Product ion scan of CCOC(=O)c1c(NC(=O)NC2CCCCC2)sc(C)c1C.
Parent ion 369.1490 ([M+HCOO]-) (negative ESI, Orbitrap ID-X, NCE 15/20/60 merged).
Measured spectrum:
strong (above 30% of base peak): 323.144 [C16H23N2O3S-],152.017 [C7H6NOS-]
medium (5-30%): 198.059 [C9H12NO2S-],44.998 [CHO2-]
